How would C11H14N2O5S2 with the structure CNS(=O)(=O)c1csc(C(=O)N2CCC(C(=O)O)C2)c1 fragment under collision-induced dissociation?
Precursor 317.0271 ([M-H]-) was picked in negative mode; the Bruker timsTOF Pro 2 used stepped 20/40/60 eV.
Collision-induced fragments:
+++ (> 30 %): m/z 175.9845 [C5H6NO2S2-] 317.0267 [C11H13N2O5S2-]
++ (5–30 %): m/z 91.9802 [CH2NO2S-] 273.0364 [C10H13N2O3S2-]
